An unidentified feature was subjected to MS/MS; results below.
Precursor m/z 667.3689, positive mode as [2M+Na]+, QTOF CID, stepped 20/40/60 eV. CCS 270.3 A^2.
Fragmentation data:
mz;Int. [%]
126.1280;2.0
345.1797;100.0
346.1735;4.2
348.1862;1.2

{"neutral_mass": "322.1893", "formula": "C17H26N2O4", "rdbe": "6", "groups": "amide; methoxy; tertiary amine; piperidine; morpholine; furan", "smiles": "COCc1ccc(C(=O)N2CCC(C)(N3CCOCC3)CC2)o1"}
